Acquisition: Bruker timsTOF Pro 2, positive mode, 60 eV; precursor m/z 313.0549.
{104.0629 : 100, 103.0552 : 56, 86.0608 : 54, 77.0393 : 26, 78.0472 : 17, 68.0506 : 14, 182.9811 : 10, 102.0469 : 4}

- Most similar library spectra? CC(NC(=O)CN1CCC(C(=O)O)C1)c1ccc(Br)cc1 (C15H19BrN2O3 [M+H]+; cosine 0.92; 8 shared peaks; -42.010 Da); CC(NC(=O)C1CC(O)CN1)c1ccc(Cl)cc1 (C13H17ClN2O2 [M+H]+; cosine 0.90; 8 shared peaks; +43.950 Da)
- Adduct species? [M+H]+
- Candidate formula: C13H17BrN2O2
- Which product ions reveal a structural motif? 77.0393 = phenyl
- Please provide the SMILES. c1ccc(Br)c(C(C)NC(=O)C2CC(O)CN2)c1
